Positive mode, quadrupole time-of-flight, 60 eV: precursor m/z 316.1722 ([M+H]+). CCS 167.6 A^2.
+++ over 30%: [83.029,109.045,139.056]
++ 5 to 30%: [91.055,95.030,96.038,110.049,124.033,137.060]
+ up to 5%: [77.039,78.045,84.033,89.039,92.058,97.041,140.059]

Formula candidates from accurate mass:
C16H23F2NO3 (+1.0 ppm), C9H26N5O5P (-7.1 ppm), C13H27F2NO3S (-9.7 ppm); 25 CHNOPSFCl formulas within 10 ppm
State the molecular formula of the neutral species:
C16H23F2NO3
Interpreted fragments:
137.060 C8H9O2+; 89.039 C7H5+; 77.039 C6H5+
Which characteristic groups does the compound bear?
alcohol; methoxy; tertiary amine; benzene ring; piperidine
Assigned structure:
COc1ccc(OC(F)F)c(CN2CCCC(C)(CO)C2)c1
Name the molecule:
(1-{[2-(difluoromethoxy)-5-methoxyphenyl]methyl}-3-methylpiperidin-3-yl)methanol
